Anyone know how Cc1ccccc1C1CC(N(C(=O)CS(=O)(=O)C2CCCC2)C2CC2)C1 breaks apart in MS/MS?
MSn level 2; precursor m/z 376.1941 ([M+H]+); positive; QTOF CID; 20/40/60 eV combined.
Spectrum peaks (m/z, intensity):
145.102  100 "C11H13+", 105.071  28 "C8H9+", 130.079  24 "C10H10+", 232.101  17 "C10H18NO3S+", 117.071  16 "C9H9+", 129.071  9 "C10H9+", 115.055  9 "C9H7+", 376.196  9 "C21H30NO3S+", 91.056  8 "C7H7+", 143.086  6 "C11H11+", 128.063  5 "C10H8+", 202.160  3 "C14H20N+"
CCS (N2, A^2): 196.4
